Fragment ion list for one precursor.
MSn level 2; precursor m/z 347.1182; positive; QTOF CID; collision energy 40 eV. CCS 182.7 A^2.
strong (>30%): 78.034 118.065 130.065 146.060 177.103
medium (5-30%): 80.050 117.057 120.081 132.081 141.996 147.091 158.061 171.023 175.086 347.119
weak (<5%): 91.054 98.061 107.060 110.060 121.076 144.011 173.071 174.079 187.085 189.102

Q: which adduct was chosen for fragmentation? [M+H]+. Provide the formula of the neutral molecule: C16H18N4O3S. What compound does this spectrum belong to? N-{[(2R,3S)-1-methyl-5-oxo-2-(pyridin-3-yl)pyrrolidin-3-yl]methyl}pyridine-3-sulfonamide. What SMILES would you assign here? CN1C(=O)CC(CNS(=O)(=O)c2cccnc2)C1c1cccnc1.
